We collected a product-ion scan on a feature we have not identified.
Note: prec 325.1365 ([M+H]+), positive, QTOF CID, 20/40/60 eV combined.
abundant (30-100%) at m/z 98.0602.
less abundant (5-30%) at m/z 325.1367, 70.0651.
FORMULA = C16H18F2N2O3
SMILES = c1cc(F)c(F)cc1C1CN(C(=O)C2CCC(=O)N2C)CCO1
